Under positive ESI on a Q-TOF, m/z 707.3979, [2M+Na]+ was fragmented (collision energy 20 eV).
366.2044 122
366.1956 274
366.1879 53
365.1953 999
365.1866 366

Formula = C19H26N4O2
Precursor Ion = C38H52N8NaO4+
Fragments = 365.1953 C19H26N4NaO2+
